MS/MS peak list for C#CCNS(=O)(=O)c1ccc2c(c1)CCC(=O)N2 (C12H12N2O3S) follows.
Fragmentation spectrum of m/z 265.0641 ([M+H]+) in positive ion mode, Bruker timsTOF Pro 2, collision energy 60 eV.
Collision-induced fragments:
147.0680 1.00; 128.0498 0.98; 118.0648 0.71; 104.0495 0.66; 105.0571 0.58; 146.0598 0.56; 91.0545 0.51; 129.0566 0.49; 117.0580 0.29; 102.0467 0.27; 77.0388 0.25; 106.0647 0.24; 93.0570 0.20; 78.0465 0.19; 130.0651 0.15; 101.0387 0.14; 133.0758 0.09; 134.0604 0.08; 90.0461 0.08; 89.0390 0.07
CCS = 165.0
